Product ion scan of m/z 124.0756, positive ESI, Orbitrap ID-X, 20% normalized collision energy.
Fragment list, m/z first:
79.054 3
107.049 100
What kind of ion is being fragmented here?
[M+H]+
Possible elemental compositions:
C7H9NO (-0.7 ppm)
State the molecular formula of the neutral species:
C7H9NO
Precursor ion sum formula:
C7H10NO+
Any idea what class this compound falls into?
Benzenoids / Benzene and substituted derivatives
Propose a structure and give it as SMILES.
NCc1ccccc1O
So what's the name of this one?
2-(Aminomethyl)phenol
Organisms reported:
Reseda odorata, Fagopyrum esculentum
